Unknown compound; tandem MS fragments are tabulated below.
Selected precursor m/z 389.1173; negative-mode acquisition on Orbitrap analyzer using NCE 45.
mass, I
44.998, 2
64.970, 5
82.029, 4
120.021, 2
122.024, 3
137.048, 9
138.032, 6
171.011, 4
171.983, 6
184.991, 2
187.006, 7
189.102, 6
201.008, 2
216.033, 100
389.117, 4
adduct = [M-H]-
neutral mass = 390.1249
precursor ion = C19H21N2O5S-
fragments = 216.033 C8H10NO4S-, 189.102 C11H13N2O-, 187.006 C7H7O4S-, 171.011 C7H7O3S-, 82.029 C4H4NO-, 64.970 HO2S-
formula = C19H22N2O5S
rdbe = 10
smiles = COc1ccc(OC)c(S(=O)(=O)NCC2CC(=O)N(c3ccccc3)C2)c1
